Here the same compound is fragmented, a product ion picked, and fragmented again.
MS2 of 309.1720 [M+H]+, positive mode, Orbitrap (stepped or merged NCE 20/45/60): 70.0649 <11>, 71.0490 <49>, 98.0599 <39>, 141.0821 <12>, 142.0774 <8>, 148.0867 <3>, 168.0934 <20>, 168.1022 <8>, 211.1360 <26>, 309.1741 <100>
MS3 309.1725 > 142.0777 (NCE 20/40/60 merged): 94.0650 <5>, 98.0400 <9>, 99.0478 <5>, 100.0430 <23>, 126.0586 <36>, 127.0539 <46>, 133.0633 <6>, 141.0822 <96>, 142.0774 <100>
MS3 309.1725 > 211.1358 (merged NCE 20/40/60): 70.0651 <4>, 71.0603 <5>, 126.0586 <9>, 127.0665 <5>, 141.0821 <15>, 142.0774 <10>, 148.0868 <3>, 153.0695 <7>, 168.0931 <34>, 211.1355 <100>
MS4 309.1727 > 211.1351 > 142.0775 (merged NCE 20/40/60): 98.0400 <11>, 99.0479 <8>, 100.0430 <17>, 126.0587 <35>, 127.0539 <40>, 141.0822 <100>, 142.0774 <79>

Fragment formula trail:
C15H22FN4O2+ -(C9H13NO2)-> C6H9FN3+
C15H22FN4O2+ -(C5H6O2)-> C10H16FN4+ -(C4H7N)-> C6H9FN3+
Q: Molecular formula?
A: C15H21FN4O2
Q: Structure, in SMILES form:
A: CCc1ncnc(N2CCN(C(=O)C3CCCO3)CC2)c1F
